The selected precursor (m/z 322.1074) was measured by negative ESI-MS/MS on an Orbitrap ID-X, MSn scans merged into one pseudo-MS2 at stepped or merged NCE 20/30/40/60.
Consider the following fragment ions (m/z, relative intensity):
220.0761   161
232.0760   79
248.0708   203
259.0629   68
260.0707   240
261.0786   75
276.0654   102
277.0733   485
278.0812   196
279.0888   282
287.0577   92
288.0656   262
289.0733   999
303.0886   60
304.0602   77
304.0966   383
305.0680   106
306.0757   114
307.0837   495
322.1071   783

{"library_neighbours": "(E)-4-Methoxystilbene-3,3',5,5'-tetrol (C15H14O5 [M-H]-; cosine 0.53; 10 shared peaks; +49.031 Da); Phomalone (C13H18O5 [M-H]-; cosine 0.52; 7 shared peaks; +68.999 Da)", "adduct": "[M]-", "formula": "C19H16NO4+", "name": "Groenlandicine", "smiles": "COc1cc2c(cc1O)CC[n+]1cc3c4c(ccc3cc1-2)OCO4", "reported_from": "Coptis trifolia, Coptis japonica"}
